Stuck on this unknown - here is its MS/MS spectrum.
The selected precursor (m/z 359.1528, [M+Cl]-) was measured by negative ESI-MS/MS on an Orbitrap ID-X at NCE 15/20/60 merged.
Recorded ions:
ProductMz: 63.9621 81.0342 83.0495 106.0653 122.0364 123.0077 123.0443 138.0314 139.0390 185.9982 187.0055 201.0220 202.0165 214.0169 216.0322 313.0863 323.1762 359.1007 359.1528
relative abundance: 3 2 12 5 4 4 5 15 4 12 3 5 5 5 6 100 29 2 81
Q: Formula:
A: C20H24N2O2
Q: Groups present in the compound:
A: amide, benzene ring
Q: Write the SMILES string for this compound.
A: Cc1cccc(NC(=O)CCCCC(=O)Nc2cccc(C)c2)c1
